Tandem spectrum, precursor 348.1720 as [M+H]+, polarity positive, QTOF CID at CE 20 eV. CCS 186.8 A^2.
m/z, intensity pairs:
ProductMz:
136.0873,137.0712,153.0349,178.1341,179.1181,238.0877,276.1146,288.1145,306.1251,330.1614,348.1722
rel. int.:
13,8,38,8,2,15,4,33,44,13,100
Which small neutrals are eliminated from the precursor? C3H6 (propene) to 306.1251. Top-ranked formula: C18H22FN3O3. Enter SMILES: CC(C)n1nccc1C1OCCC1NC(=O)c1ccc(CO)c(F)c1.
